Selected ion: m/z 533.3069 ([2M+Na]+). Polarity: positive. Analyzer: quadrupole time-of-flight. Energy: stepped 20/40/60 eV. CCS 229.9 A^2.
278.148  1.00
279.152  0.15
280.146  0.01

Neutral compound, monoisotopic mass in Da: 255.1583. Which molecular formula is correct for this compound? C12H21N3O3.
